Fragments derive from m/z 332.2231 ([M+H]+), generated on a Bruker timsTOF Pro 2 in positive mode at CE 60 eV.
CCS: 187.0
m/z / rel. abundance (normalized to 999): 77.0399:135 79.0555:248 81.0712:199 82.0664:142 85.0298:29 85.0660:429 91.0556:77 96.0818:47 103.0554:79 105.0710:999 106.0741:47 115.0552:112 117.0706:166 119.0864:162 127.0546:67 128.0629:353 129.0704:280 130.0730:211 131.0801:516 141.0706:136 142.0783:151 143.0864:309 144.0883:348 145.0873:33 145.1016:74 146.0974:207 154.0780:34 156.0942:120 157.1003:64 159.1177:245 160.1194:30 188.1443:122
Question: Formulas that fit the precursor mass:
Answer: C17H30FNO4 (-0.2 ppm), C20H29NO3 (+3.3 ppm), C18H31F2NS (+3.9 ppm), C14H30N5O2P (+6.4 ppm); 13 CHNOPSFCl formulas within 10 ppm
Question: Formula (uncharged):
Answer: C20H29NO3
Question: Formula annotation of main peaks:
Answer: 128.0629 C10H8+, 105.0710 C8H9+, 85.0660 C5H9O+
Question: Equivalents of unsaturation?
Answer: 7
Question: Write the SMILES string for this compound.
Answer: Cc1ccc(CC2(O)CCN(C(=O)CC3CCCCO3)CC2)cc1
